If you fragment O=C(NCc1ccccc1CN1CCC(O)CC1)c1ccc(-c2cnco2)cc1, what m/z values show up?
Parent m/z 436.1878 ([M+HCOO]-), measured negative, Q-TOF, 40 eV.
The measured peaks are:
391.1829, 5%
390.1929, 9%
390.1844, 48% C23H24N3O3-
187.0504, 100% C10H7N2O2-
144.0456, 20% C9H6NO-
116.0485, 3%
Collision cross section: 209.2
